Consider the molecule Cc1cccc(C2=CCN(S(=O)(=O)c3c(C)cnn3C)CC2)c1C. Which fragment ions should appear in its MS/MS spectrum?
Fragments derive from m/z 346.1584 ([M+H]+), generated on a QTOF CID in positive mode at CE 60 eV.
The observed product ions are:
188.050 (0.36)
161.039 (0.36)
142.078 (0.10)
141.070 (0.13)
97.076 (0.67)
96.068 (1.00)
95.061 (0.68)
81.045 (0.46)
